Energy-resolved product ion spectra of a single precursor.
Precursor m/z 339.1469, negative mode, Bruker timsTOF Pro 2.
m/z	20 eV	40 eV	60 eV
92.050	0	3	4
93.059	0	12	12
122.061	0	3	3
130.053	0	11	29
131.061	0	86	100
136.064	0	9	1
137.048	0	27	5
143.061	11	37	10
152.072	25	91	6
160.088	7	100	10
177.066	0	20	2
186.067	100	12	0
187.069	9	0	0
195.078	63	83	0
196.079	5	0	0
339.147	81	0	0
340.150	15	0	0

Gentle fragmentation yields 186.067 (C10H8N3O-) as the main ion, while stronger fragmentation makes 131.061 (C8H7N2-) the main ion.
{"adduct": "[M-H]-", "fragments": "195.078 C9H11N2O3-, 186.067 C10H8N3O-, 177.066 C9H9N2O2-, 160.088 C9H10N3-, 152.072 C8H10NO2-, 143.061 C9H7N2-, 131.061 C8H7N2-, 130.053 C8H6N2-", "formula": "C18H20N4O3", "smiles": "COC(=O)c1c(C)[nH]c(C(=O)NCCc2nc3ccccc3[nH]2)c1C"}
